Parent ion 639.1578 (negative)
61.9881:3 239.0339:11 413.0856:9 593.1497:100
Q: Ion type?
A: [M+HCOO]-
Q: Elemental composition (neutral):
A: C27H30O15
Q: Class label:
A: Flavonoid glycosides
Q: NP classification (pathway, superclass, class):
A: Shikimates and Phenylpropanoids > Flavonoids > Flavones
Q: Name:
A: Vicenin 2
Q: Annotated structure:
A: c1cc(-c2cc(=O)c3c(O)c(C4OC(CO)C(O)C(O)C4O)c(O)c(C4OC(CO)C(O)C(O)C4O)c3o2)ccc1O
Q: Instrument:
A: Orbitrap ID-X
Q: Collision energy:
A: 15% (normalized)
